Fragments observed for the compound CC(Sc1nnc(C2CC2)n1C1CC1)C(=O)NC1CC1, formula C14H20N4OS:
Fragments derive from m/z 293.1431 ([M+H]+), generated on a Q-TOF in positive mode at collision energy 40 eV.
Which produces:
intense, 30-100%: 208.091 / 236.086 / 84.081
moderate, 5-30%: 109.077 / 137.072 / 182.076 / 142.044 / 141.036 / 166.044 / 150.103 / 125.018 / 168.059 / 167.052 / 68.051
faint, 0-5%: 82.066 / 154.045 / 69.034 / 108.056 / 140.028 / 180.060
Ion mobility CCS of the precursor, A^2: 170.0
